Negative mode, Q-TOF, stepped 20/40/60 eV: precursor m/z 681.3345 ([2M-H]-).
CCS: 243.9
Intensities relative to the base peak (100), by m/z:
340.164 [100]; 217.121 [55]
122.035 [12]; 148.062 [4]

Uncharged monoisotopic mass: 341.1713
Peak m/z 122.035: C5H4N3O-
Formula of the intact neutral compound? C15H19N9O
Structure, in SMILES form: Cn1ncc2c(N3CCN(C(=O)NCc4cc[nH]n4)CC3)ncnc21
